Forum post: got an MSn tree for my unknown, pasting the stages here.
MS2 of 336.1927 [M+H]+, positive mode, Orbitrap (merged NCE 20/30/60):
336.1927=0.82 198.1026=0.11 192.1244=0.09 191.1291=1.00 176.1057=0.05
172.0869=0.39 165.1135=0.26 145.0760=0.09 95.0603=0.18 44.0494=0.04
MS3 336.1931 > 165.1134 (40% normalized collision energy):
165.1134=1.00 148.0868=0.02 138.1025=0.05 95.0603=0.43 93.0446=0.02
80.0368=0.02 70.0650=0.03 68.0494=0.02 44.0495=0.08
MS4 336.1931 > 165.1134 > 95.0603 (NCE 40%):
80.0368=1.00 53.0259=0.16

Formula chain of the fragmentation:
C18H22N7+ -(C10H9N3)-> C8H13N4+
Formula: C18H21N7
Name: N,N-dimethyl-6-[4-(quinazolin-4-yl)piperazin-1-yl]pyrimidin-4-amine
Smiles: CN(C)c1cc(N2CCN(c3ncnc4ccccc34)CC2)ncn1
